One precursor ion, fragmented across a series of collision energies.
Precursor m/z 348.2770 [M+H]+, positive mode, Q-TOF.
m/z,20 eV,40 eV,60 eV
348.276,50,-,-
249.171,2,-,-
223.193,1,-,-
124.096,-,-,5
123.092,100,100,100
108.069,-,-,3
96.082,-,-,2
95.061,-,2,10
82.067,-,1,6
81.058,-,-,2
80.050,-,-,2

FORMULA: C19H33N5O
SMILES: CCc1nn(C)cc1CN1CCC(NC(=O)NC2CCCCC2)CC1
